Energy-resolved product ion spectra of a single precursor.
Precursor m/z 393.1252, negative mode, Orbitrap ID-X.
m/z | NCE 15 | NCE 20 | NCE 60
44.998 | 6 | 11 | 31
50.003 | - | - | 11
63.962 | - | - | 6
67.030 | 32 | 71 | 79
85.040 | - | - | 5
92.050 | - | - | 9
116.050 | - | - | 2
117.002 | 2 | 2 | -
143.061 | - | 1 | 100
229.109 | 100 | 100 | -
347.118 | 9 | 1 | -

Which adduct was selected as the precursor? [M+HCOO]-
Which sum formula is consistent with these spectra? C16H20N4O3S
Molecular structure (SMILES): CN(C(=O)NCc1ccccc1-n1ccnc1)C1CCS(=O)(=O)C1
